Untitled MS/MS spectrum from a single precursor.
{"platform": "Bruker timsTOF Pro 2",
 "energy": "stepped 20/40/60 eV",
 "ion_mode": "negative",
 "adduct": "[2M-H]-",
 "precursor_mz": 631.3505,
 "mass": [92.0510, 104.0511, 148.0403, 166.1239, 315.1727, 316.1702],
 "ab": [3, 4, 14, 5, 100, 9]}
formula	C18H24N2O3
smiles	CC(C)=CC1C(C(=O)NC(Cc2ccncc2)C(=O)O)C1(C)C
